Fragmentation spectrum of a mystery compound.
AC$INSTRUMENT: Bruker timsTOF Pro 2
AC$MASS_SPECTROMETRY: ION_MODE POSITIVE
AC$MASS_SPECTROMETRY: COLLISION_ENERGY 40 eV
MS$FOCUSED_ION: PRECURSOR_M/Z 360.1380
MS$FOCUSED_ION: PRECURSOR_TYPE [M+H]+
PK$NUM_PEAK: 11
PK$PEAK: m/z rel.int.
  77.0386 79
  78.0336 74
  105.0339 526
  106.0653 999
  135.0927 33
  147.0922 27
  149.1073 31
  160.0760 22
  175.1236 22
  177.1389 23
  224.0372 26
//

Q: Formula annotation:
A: C18H21N3O3S
Q: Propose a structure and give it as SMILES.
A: c1ccc(C(=O)N2CC(S(=O)(=O)N(C)C(C)c3ccccn3)C2)cc1
